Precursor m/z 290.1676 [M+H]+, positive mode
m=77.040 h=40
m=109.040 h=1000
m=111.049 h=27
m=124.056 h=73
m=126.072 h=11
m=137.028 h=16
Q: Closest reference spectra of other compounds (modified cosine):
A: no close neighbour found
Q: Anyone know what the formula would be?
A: C16H20FN3O
Q: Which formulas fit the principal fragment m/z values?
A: 124.056 C7H7FN+, 109.040 C5H5N2O+
Q: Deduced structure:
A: Cc1cc(C(=O)N(C)c2ccccc2F)nn1C(C)(C)C
Q: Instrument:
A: Bruker timsTOF Pro 2
Q: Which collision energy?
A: 60 eV
